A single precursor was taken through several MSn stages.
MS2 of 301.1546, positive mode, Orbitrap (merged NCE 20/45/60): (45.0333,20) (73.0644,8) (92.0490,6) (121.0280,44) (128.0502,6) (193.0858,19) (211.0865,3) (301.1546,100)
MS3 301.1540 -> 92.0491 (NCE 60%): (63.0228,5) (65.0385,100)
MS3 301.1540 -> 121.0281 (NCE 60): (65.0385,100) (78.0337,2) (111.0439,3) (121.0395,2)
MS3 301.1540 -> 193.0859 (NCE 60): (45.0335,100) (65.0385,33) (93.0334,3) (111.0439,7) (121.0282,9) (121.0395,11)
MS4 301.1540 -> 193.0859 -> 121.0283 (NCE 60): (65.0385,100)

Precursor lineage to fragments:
C17H21N2O3+ -(C11H15NO3)-> C6H6N+
C17H21N2O3+ -(C10H16N2O)-> C7H5O2+
C17H21N2O3+ -(C6H8N2)-> C11H13O3+ -(C4H8O)-> C7H5O2+
Question: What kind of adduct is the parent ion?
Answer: [M+H]+
Question: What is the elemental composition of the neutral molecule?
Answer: C17H20N2O3
Question: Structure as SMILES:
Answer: CCOCCOc1ccc(C(=O)NCc2cccnc2)cc1
